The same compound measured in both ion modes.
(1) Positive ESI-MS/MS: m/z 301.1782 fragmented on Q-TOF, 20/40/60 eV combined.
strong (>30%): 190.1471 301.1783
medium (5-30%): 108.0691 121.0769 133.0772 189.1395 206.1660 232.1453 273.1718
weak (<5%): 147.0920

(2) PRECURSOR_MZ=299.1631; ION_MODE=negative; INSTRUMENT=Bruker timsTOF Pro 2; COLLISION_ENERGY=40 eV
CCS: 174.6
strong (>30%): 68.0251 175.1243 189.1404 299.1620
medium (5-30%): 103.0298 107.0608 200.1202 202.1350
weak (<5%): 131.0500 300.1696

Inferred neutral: 300.1709 from 301.1782 as [M+H]+, 300.1704 from 299.1631 as [M-H]-
Which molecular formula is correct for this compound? C15H20N6O
Which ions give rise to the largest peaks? from the [M+H]+ precursor, 232.1453 C13H18N3O+, 206.1660 C12H20N3+, 190.1471 C12H18N2+, 189.1395 C12H17N2+, 108.0691 C6H8N2+
Q: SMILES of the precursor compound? O=C(NCc1ccnc(N2CCCCCC2)c1)c1c[nH]nn1
